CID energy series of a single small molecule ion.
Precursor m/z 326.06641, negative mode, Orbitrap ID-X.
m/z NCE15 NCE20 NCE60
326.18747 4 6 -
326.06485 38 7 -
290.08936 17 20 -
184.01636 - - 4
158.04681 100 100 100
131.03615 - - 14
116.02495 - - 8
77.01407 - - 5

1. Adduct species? [M+Cl]-
2. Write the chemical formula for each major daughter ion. 290.08936 C12H12N5O4-, 158.04681 C7H4N5-, 131.03615 C6H3N4-
3. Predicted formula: C12H13N5O4
4. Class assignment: Nucleosides, nucleotides, and analogues / Pyrrolopyrimidine nucleosides and nucleotides
5. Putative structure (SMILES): N#Cc1cn(C2OC(CO)C(O)C2O)c2ncnc(N)c12
6. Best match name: Toyocamycin
